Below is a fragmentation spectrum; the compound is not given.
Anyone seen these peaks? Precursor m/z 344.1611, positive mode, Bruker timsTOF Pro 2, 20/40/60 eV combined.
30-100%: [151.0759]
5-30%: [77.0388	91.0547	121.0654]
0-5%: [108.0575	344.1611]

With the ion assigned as [M+H]+, the free molecule has mass 344.1611 - 1.0073 = 343.1538.
Elemental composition C18H21N3O4 (+1.8 ppm, RDBE 10), picked from 50 formulas within 10 ppm.
Breaking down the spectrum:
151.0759 C9H11O2+, loss of C9H11N3O2
121.0654 C8H9O+, loss of C10H13N3O3
108.0575 C5H6N3+, loss of C13H16O4
91.0547 C7H7+, loss of C11H15N3O4; benzyl/tropylium
77.0388 C6H5+, loss of C12H17N3O4; phenyl
Compound: COc1cc(CN(C)C(=O)c2cc(=O)[nH]c(C3CC3)n2)cc(OC)c1; Formula: C18H21N3O4
